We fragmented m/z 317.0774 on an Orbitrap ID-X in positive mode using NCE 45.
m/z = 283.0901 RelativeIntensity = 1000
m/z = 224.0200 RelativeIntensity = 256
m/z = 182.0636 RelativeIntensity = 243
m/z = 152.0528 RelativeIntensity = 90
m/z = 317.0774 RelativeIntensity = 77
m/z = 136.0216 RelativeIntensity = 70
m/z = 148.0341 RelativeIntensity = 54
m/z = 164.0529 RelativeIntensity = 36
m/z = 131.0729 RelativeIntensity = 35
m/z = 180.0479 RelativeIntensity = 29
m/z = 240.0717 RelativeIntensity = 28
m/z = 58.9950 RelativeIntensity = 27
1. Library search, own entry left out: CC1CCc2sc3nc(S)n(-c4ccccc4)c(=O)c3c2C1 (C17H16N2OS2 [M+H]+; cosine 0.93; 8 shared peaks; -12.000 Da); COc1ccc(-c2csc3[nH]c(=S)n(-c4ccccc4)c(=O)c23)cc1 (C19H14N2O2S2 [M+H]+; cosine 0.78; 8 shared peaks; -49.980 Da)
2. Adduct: [M+H]+
3. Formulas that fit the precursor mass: C16H16N2OS2 (-0.9 ppm), C8H18ClFN6S2 (-1.8 ppm), C8H9F5N6O2 (-1.9 ppm), C11H16F4N2S2 (+3.2 ppm), C12H19ClF2O3S (-3.2 ppm); 36 CHNOPSFCl formulas within 5 ppm
4. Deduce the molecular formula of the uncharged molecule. C16H16N2OS2
5. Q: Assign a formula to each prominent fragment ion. 224.0200 C10H10NOS2+
6. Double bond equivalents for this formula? 10
7. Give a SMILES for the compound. CC(C)Cc1csc2[nH]c(=S)n(-c3ccccc3)c(=O)c12
